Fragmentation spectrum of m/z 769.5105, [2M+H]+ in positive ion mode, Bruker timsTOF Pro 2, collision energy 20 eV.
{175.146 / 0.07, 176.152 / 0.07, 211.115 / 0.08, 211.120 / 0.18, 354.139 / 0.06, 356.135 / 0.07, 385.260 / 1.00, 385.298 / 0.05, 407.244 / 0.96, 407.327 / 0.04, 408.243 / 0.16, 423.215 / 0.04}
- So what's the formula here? C22H32N4O2
- In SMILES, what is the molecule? CCCc1ccc(C(NC(=O)N2CCC(c3nc(C)no3)CC2)C(C)C)cc1
